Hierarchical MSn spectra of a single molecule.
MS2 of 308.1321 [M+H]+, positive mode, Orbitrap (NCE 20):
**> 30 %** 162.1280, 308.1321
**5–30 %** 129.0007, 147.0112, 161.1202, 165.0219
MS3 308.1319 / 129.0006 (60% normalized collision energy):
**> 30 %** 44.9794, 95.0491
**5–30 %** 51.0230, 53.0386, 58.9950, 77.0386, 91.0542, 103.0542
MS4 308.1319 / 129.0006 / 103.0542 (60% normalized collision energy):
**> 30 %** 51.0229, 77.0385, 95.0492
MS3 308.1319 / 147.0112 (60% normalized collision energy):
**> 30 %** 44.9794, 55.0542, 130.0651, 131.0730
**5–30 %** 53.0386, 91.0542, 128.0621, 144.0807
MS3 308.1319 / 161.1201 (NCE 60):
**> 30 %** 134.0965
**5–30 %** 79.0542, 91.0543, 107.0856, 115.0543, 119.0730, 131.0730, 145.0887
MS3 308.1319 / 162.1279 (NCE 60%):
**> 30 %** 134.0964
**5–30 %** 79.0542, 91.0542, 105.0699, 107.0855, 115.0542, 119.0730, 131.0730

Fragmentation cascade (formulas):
C16H22NO3S+, minus C11H17NO gives C5H5O2S+
C16H22NO3S+, minus C11H15N gives C5H7O3S+
C16H22NO3S+, minus C5H7O3S gives C11H15N+
C16H22NO3S+, minus C5H6O3S gives C11H16N+
1. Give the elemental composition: C16H21NO3S
2. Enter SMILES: Cc1cc(C)c2c(c1)N(C(=O)C1CCS(=O)(=O)C1)CCC2
